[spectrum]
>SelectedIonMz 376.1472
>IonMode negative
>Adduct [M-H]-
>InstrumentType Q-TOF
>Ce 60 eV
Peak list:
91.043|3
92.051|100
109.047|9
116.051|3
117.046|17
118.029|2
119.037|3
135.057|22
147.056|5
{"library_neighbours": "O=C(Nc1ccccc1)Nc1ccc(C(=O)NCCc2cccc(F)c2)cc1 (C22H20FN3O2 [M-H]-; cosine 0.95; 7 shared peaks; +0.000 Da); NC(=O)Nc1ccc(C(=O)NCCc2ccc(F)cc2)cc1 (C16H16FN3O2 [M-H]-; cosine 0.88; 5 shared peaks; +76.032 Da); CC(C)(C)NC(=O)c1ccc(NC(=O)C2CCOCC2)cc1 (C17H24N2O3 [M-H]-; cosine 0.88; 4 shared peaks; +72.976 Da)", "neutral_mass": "377.1540", "formula": "C22H20FN3O2", "fragments": "135.057 C7H7N2O-; 117.046 C7H5N2-; 109.047 C7H6F-", "smiles": "O=C(Nc1ccccc1)Nc1ccc(C(=O)NCCc2ccccc2F)cc1", "name": "N-[2-(2-fluorophenyl)ethyl]-4-[(phenylcarbamoyl)amino]benzamide"}
